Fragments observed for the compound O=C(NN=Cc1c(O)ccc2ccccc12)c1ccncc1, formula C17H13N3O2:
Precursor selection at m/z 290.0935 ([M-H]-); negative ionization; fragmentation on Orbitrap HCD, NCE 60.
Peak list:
INTENSE (30-100%): 41.9981,143.0501,168.0454 | MODERATE (5-30%): 121.0405,140.0504,167.0614 | FAINT (0-5%): 103.0298,170.0611
